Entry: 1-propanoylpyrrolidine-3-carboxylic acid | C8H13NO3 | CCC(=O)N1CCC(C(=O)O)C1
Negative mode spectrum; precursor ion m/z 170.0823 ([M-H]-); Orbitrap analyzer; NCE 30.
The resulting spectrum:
{"MZ": [41.9981, 72.0450, 114.0555, 126.0918, 170.0815],
 "ab": [8, 100, 21, 16, 6],
 "annotation": ["CNO-", "C3H6NO-", "C5H8NO2-", "C7H12NO-", "C8H12NO3-"]}
